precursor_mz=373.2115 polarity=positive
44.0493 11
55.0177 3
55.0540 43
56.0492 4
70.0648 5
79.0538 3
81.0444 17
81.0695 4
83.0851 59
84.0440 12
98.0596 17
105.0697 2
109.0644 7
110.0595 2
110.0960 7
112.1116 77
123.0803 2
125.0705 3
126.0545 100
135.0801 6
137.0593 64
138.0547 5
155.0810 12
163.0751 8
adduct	[M+H]+
formula	C21H28N2O4
fragments	137.0593 C8H9O2+; 126.0545 C6H8NO2+; 112.1116 C7H14N+
smiles	COc1ccc2c(c1)OCCN(C(=O)C1CC(=O)N(C3CCCCC3)C1)C2
instrument	Orbitrap ID-X
collision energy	NCE 60%
